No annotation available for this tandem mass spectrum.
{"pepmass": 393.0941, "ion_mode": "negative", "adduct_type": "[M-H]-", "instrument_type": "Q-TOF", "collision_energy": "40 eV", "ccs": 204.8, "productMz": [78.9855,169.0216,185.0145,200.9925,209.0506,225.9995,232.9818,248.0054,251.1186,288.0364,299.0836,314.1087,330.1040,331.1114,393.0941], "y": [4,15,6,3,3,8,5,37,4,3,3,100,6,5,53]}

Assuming [M-H]-, subtracting the adduct gives 393.0941 + 1.0073 = 394.1014 Da for the neutral.
Filtering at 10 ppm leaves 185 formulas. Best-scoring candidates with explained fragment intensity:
C14H18F3N4O4P -1.0 ppm, 100%
C15H18ClF3N4O3 -1.5 ppm, 100%
C18H22N2O4S2 -1.8 ppm, 100%
Tied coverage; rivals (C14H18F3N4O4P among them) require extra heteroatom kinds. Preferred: C18H22N2O4S2, -1.8 ppm, RDBE 9.
Given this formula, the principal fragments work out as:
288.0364 C11H14NO4S2-, loss of C7H7N
248.0054 C8H10NO4S2-, loss of C10H11N
225.9995 C9H8NO2S2-, loss of C9H13NO2
169.0216 C7H7NO2S-, loss of C11H14NO2S
78.9855 CH3O2S-, loss of C17H18N2O2S
Pretty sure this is CS(=O)(=O)c1ccc(NC2CCN(c3ccccc3)C2)c(S(C)(=O)=O)c1 - formula checks out as C18H22N2O4S2.
